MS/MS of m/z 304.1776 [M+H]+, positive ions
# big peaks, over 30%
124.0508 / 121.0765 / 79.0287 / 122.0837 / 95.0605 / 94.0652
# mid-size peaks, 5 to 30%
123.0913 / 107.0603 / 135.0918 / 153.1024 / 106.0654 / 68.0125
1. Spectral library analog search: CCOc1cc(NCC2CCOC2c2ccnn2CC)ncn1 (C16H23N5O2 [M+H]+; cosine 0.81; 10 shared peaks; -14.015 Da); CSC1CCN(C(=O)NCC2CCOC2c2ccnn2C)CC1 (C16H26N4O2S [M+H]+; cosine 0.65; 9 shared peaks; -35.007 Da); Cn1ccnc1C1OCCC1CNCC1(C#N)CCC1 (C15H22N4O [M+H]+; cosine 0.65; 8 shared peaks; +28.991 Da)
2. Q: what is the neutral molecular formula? C15H21N5O2
3. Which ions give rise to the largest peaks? 124.0508 C5H6N3O+, 122.0837 C7H10N2+, 121.0765 C7H9N2+, 95.0605 C5H7N2+, 79.0287 C4H3N2+
4. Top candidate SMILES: CCOc1cc(NCC2CCOC2c2ccnn2C)ncn1
5. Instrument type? Bruker timsTOF Pro 2
6. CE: 60 eV
7. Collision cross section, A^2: 169.1
